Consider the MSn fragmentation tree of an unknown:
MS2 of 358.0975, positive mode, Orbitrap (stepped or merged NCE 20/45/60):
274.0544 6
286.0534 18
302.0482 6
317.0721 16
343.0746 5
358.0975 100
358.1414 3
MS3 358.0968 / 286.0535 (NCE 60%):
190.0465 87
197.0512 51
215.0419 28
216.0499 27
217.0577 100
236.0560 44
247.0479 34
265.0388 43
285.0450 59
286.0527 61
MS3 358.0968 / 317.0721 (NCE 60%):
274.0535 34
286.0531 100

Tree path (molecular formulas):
C16H13F5N3O+, minus C2H3N gives C14H10F5N2O+
ADDUCT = [M+H]+
FORMULA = C16H12F5N3O
SMILES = COc1ccc(-c2c(C)nn3c(C(F)(F)F)cc(C)nc23)c(F)c1F
